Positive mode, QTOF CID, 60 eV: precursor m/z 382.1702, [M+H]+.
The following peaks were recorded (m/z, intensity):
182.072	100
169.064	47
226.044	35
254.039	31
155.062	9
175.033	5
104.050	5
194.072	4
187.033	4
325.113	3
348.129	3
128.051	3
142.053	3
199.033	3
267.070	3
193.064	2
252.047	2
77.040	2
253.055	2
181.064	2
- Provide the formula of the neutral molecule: C20H23N5OS
- In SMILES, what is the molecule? CC1CN(C(=O)c2csc(-c3cnn(-c4ccccc4)c3)n2)CC(C)N1C
